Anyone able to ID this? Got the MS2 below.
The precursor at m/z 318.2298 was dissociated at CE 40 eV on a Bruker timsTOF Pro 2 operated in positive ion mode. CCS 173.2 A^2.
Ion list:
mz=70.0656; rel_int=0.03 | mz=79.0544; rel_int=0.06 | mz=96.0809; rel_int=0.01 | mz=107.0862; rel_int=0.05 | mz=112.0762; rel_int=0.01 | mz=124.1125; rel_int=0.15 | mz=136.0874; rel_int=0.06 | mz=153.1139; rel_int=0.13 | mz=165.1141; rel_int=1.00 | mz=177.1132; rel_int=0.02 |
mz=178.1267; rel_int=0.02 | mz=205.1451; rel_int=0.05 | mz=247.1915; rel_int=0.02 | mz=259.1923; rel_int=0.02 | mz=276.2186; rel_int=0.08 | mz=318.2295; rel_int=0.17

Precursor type [M+H]+; M(neutral) = 318.2298 - 1.0073 = 317.2225 Da.
A 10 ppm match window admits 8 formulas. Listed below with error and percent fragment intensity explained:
C15H32N3O2P -2.2 ppm, 95%
C17H27N5O +3.0 ppm, 99%
C16H31NO5 +7.3 ppm, 90%
Record: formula C17H27N5O; mass accuracy +3.0 ppm; RDBE 7; chosen by fragment support.
Working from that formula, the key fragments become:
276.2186 C15H26N5+, loss of ketene (C2H2O)
205.1451 C11H17N4+, loss of C6H11NO
165.1141 C8H13N4+, loss of C9H15NO
153.1139 C7H13N4+, loss of C10H15NO
136.0874 C7H10N3+, loss of C10H18N2O
124.1125 C8H14N+, loss of C9H14N4O
79.0544 C6H7+, loss of C11H21N5O
Everything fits CC(=O)N1CCCC1C1CCCN1c1nc(C)cc(N(C)C)n1, a C17H27N5O molecule.
